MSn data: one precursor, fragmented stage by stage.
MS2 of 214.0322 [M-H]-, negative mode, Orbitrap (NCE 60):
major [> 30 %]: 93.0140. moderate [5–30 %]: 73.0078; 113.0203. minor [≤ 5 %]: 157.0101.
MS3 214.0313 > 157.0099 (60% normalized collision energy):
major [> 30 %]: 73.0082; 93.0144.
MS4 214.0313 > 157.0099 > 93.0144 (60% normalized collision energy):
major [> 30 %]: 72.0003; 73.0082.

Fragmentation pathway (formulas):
C9H6F2NO3- -(C2H3NO)-> C7H3F2O2- -(CHFO2)-> C6H2F-
1. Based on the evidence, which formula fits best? C9H7F2NO3
2. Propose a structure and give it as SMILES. O=C(O)CNC(=O)c1cc(F)cc(F)c1
